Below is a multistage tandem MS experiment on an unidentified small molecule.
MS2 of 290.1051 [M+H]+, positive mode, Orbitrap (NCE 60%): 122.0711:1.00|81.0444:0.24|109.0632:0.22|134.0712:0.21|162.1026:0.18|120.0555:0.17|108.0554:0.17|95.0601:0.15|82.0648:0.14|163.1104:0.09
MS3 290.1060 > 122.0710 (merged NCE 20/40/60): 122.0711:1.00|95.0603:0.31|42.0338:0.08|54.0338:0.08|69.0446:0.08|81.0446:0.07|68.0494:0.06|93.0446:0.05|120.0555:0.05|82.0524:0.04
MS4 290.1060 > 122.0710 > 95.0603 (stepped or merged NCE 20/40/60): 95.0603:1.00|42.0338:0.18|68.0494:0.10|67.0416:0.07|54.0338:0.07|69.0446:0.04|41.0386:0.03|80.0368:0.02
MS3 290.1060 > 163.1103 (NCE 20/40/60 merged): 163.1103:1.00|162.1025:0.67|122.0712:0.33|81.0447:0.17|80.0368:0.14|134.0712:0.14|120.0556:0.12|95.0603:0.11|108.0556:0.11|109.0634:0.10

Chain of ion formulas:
C15H17ClN3O+ -(C9H9ClO)-> C6H8N3+ -(CHN)-> C5H7N2+
C15H17ClN3O+ -(C6H4ClO)-> C9H13N3+
formula	C15H16ClN3O
smiles	Clc1ccccc1OC1CCN(c2cnccn2)CC1
